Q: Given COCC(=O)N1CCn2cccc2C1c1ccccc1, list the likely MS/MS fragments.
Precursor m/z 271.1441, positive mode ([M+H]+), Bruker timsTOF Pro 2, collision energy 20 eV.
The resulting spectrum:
{"Mz": [106.066, 108.081, 116.072, 156.082, 166.087, 211.124, 253.134, 271.145], "y": [16, 18, 86, 82, 54, 63, 8, 100], "annotation": ["C7H8N+", "C7H10N+", "C5H10NO2+", "C11H10N+", "C9H12NO2+", "C14H15N2+", "C16H17N2O+", "C16H19N2O2+"]}
Collision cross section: 162.3
